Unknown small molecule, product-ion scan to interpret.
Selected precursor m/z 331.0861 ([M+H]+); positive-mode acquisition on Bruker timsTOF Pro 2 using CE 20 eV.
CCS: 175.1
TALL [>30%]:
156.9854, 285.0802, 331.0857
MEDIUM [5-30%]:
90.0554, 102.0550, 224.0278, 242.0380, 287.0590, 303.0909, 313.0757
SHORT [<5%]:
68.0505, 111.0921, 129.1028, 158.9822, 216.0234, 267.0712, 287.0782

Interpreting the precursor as [M+H]+ gives M = 331.0861 - 1.0073, i.e. 330.0788 Da.
formula_candidates=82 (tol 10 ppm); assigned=C14H16ClFN2O4; error=+1.7 ppm; rdbe=7
Fragment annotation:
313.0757 C14H15ClFN2O3+, loss of water (H2O)
303.0909 C13H17ClFN2O3+, loss of carbon monoxide (CO)
287.0590 C12H13ClFN2O3+, loss of C2H4O
285.0802 C13H15ClFN2O2+, loss of formic acid (or H2O + CO) (CH2O2)
242.0380 C11H10ClFNO2+, loss of C3H7NO2
224.0278 C11H8ClFNO+, loss of C3H9NO3
156.9854 C7H3ClFO+, loss of C7H14N2O3
102.0550 C4H8NO2+, loss of C10H9ClFNO2
90.0554 C3H8NO2+, loss of C11H9ClFNO2
With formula C14H16ClFN2O4, the structure that explains the spectrum is CN(CC(=O)O)C1CN(C(=O)c2ccc(Cl)cc2F)CC1O.
